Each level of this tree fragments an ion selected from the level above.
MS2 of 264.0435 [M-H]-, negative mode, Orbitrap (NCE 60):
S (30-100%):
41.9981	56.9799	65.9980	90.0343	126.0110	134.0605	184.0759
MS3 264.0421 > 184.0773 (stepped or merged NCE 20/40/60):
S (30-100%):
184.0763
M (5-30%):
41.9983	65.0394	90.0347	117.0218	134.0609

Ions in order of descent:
C13H11ClNO3- -(CHClO2)-> C12H10NO-
- From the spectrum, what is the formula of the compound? C13H12ClNO3
- What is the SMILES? O=C(O)c1ccc(NC(=O)C2CC=CC2)cc1Cl
